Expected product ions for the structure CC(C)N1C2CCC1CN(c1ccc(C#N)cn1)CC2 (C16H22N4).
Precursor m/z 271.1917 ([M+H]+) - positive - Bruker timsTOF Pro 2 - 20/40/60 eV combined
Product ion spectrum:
m/z,INTENSITY,label
84.081,12,C5H10N+
103.029,9,C6H3N2+
110.097,8,C7H12N+
126.128,22,C8H16N+
132.056,15,C7H6N3+
152.144,4,C10H18N+
156.056,5,C9H6N3+
158.072,7,C9H8N3+
184.088,12,C11H10N3+
196.087,4,C12H10N3+
212.118,16,C13H14N3+
271.192,100,C16H23N4+
CCS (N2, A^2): 164.1
